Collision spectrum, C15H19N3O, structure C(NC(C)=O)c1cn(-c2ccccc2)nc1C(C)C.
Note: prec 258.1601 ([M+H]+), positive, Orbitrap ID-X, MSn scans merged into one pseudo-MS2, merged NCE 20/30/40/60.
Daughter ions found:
tall [> 30 %]: 199.1230,258.1602
medium [5–30 %]: 89.0386,117.0573,128.0495,130.0651,145.0760,146.0601,157.0760,159.0917,171.0917,187.1230
